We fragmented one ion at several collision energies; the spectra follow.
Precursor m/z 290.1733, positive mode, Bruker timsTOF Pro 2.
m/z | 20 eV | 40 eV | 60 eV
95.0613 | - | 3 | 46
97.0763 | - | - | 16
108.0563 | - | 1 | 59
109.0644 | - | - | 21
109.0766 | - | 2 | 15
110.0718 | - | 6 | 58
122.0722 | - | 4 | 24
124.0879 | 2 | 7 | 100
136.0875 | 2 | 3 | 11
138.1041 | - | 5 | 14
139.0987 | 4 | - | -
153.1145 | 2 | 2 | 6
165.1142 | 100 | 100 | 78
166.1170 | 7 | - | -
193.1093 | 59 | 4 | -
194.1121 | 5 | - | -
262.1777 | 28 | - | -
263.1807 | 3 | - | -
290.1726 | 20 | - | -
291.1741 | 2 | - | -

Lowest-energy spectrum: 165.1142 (C8H13N4+) on top. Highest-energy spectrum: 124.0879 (C6H10N3+) on top.
adduct	[M+H]+
formula	C13H19N7O
name	4-[(1-ethyl-1H-1,2,4-triazol-5-yl)methyl]-1-(1-methyl-1H-pyrazol-4-yl)piperazin-2-one
smiles	CCn1ncnc1CN1CCN(c2cnn(C)c2)C(=O)C1
